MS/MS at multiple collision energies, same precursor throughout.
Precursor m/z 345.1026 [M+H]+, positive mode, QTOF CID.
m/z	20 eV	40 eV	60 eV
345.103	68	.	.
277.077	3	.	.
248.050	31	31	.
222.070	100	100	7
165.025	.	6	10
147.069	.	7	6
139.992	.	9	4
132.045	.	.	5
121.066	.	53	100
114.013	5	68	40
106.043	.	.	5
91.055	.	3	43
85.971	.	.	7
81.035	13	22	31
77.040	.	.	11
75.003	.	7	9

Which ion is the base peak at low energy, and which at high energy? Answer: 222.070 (C10H12N3OS+) and 121.066 (C8H9O+), respectively.
{"fragments": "248.050 C11H10N3O2S+; 222.070 C10H12N3OS+; 121.066 C8H9O+; 114.013 C3H4N3S+; 91.055 C7H7+; 81.035 C5H5O+; 77.040 C6H5+", "formula": "C16H16N4O3S", "smiles": "COc1cccc(Cc2nnc(NC(=O)NCc3ccco3)s2)c1"}
